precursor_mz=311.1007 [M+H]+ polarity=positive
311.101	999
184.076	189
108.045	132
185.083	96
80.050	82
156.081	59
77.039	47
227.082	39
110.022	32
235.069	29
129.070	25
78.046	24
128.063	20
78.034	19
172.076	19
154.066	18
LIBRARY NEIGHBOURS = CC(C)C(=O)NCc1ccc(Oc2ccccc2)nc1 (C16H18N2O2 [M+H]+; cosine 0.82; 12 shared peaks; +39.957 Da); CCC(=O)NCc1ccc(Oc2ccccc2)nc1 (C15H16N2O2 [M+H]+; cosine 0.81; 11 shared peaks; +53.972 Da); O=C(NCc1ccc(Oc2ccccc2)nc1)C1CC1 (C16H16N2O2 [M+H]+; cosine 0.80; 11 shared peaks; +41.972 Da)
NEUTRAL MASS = 310.0929
CANDIDATE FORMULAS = C15H13F3N2O2 (+1.6 ppm), C9H18N4O6S (-4.1 ppm), C9H16ClFN6O3 (-7.2 ppm), C10H14N8O2S (-8.4 ppm), C15H19ClN2OS (+8.9 ppm); 59 CHNOPSFCl formulas within 10 ppm
FORMULA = C15H13F3N2O2
FRAGMENTS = 185.083 C12H11NO+; 156.081 C11H10N+; 80.050 C5H6N+
DIAGNOSTIC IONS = 77.039 = phenyl
SMILES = O=C(CC(F)(F)F)NCc1ccc(Oc2ccccc2)nc1
INSTRUMENT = Bruker timsTOF Pro 2
COLLISION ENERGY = stepped 20/40/60 eV
CCS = 168.6
